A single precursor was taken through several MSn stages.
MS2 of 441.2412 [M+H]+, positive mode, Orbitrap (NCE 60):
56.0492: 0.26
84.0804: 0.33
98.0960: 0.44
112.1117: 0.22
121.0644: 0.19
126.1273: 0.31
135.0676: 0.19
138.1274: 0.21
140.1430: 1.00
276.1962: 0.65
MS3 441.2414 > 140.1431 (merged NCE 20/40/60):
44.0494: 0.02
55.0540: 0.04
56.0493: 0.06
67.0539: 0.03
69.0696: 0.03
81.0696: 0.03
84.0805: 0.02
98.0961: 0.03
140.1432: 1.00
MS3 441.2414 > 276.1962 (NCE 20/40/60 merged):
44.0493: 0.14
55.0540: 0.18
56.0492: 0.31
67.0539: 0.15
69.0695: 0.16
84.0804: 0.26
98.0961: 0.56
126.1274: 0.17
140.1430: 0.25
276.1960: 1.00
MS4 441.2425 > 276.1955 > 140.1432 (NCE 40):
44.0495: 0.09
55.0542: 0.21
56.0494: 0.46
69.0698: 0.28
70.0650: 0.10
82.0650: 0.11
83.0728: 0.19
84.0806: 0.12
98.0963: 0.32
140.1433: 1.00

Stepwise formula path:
C22H37N2O5S+ -(C13H19NO5S)-> C9H18N+
C22H37N2O5S+ -(C5H11NO3S)-> C17H26NO2+ -(C8H8O2)-> C9H18N+
{"formula": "C22H36N2O5S", "class": "Organic acids and derivatives > Carboxylic acids and derivatives > Amino acids, peptides, and analogues", "smiles": "CCCCS(=O)(=O)NC(Cc1ccc(OCCCCC2CCNCC2)cc1)C(=O)O", "name": "tirofiban"}
